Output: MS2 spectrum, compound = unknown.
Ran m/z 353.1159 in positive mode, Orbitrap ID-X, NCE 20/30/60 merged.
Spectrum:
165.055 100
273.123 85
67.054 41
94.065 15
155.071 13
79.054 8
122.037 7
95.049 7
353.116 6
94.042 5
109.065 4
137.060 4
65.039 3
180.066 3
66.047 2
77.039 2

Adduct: [M+H]+
Formula: C16H20N2O5S
Smiles: COc1ccc(-c2nc(C3(S(C)(=O)=O)CCCC3)no2)cc1OC
